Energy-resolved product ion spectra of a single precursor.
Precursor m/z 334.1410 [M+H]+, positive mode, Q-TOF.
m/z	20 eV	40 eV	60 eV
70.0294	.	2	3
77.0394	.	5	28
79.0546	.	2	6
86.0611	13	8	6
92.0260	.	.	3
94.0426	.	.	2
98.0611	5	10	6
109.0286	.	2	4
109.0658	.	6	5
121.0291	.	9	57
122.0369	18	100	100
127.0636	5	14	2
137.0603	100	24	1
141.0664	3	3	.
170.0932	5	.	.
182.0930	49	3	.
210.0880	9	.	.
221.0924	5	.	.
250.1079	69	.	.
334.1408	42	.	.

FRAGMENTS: 250.1079 C13H16NO4+; 182.0930 C8H12N3O2+; 137.0603 C8H9O2+; 127.0636 C6H9NO2+; 121.0291 C7H5O2+; 86.0611 C4H8NO+; 77.0394 C6H5+
FORMULA: C16H19N3O5
SMILES: COc1ccccc1OCC(=O)N1CCOCC1c1nc(C)no1
